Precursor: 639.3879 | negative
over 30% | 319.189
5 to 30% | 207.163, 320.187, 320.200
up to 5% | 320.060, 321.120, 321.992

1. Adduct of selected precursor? [2M-H]-
2. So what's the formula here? C15H24N6O2
3. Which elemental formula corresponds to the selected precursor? C30H47N12O4-
4. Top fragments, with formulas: 319.189 C15H23N6O2-, 207.163 C11H19N4-
5. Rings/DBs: 7
6. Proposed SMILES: Cc1nnc(C2CN(Cc3n[nH]c(C(C)(C)C)n3)CC(C)O2)o1
7. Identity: (2R,6R)-4-[(5-tert-butyl-1H-1,2,4-triazol-3-yl)methyl]-2-methyl-6-(5-methyl-1,3,4-oxadiazol-2-yl)morpholine
8. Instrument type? Bruker timsTOF Pro 2
9. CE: stepped 20/40/60 eV
10. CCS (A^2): 242.2
